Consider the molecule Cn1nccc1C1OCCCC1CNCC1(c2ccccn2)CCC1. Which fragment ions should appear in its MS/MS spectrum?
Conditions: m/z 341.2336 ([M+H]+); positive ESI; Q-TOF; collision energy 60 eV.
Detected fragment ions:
95.061 <100.0%>
106.066 <81.9%>
117.059 <58.2%>
118.065 <52.2%>
121.077 <11.6%>
130.066 <24.6%>
131.072 <28.0%>
133.079 <14.2%>
134.094 <16.3%>
135.093 <17.8%>
137.072 <72.0%>
144.081 <21.3%>
146.096 <42.9%>
147.094 <14.1%>
165.103 <24.1%>
167.119 <21.4%>
Ion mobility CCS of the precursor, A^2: 179.8
